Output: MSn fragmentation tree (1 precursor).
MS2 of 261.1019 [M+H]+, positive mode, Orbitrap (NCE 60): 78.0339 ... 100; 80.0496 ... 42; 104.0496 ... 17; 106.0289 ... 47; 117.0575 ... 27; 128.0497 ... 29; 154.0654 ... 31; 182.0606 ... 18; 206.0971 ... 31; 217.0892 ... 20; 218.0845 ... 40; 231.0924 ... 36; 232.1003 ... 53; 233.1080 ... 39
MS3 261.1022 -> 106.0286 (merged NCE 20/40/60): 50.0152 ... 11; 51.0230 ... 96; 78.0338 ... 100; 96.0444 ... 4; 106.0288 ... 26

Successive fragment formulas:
C17H13N2O+ -(C11H9N)-> C6H4NO+
Formula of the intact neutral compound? C17H12N2O
Tentative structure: O=C(C=Cc1ccc2ccccc2n1)c1ccncc1
